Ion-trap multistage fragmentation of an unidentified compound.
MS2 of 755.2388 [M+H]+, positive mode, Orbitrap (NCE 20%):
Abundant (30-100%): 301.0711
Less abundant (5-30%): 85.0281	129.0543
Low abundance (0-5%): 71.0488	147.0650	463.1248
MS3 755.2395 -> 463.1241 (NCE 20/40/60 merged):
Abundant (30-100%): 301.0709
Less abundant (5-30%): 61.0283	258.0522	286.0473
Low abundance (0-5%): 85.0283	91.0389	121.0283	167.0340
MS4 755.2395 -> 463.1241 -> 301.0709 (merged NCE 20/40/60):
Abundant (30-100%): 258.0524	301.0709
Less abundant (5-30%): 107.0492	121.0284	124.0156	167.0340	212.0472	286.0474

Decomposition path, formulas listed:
C34H43O19+ -(C12H20O8)-> C22H23O11+ -(C6H10O5)-> C16H13O6+
- Suggest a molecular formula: C34H42O19
- Chemical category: Flavonoid glycosides
- Natural-product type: Shikimates and Phenylpropanoids; Flavonoids
- Record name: Oxytroflavoside G
- Please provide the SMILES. COc1cc(O)c2c(=O)c(OC3OC(COC4OC(C)C(O)C(O)C4O)C(O)C(O)C3OC3OC(C)C(O)C(O)C3O)c(-c3ccc(O)cc3)oc2c1
- Detected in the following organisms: Oxytropis falcata
